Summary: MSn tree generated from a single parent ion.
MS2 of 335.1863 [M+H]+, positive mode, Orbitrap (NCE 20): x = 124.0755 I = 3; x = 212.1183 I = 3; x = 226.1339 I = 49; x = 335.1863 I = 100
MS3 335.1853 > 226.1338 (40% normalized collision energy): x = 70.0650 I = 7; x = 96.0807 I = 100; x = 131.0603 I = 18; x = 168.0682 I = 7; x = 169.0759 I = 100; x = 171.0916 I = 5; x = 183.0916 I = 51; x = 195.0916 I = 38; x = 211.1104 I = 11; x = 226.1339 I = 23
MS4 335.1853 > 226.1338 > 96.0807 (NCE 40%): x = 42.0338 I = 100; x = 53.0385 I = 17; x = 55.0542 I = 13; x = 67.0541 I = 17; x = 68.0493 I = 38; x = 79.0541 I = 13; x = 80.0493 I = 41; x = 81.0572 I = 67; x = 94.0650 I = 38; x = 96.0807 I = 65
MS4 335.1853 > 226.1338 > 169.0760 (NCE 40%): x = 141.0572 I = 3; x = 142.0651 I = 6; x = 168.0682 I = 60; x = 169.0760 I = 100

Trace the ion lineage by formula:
C20H23N4O+ -(C6H7NO)-> C14H16N3+ -(C8H6N2)-> C6H10N+
C20H23N4O+ -(C6H7NO)-> C14H16N3+ -(C3H7N)-> C11H9N2+
Elemental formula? C20H22N4O
Resolved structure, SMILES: c1cnc2nc(C3CCN(Cc4cc(C5CC5)on4)CC3)ccc2c1
